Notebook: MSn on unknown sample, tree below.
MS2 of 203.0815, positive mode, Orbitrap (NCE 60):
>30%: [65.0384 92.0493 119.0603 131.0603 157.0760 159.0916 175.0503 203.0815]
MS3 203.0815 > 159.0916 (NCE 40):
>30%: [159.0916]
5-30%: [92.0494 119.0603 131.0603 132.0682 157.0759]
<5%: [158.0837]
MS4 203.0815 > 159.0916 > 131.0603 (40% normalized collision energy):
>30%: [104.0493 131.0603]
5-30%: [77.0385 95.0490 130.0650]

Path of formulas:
C11H11N2O2+ -(CO2)-> C10H11N2+ -(C2H4)-> C8H7N2+
{"adduct": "[M+H]+", "formula": "C11H10N2O2", "smiles": "O=C(O)c1ccc2nc3n(c2c1)CCC3"}
